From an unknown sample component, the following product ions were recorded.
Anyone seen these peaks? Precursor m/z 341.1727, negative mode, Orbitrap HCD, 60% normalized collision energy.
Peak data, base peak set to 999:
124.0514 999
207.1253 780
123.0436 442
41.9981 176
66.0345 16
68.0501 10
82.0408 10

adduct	[M-H]-
formula	C17H22N6O2
smiles	O=C(NCc1ccncc1)N1CCC(n2nc(C3CC3)[nH]c2=O)CC1
